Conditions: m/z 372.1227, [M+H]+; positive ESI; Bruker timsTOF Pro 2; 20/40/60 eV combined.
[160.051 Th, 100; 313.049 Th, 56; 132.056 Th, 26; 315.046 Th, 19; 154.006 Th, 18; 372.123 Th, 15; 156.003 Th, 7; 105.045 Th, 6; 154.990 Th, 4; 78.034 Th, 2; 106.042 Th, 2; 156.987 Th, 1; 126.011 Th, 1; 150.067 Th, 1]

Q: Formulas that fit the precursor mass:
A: C15H27ClFNO2S2 (-0.4 ppm), C14H19FN5O4P (-1.2 ppm), C18H18ClN5O2 (+1.4 ppm), C13H26NO7PS (-3.6 ppm), C14H24Cl2FN3O3 (-6.6 ppm); 107 CHNOPSFCl formulas within 10 ppm
Q: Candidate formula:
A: C18H18ClN5O2
Q: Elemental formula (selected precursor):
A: C18H19ClN5O2+
Q: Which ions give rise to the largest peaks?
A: 313.049 C15H10ClN4O2+, 160.051 C8H6N3O+, 154.006 C7H5ClNO+, 132.056 C7H6N3+
Q: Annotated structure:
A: CCCNC(=O)c1ccc(NC(=O)c2cnc3n[nH]c(C)c3c2)cc1Cl
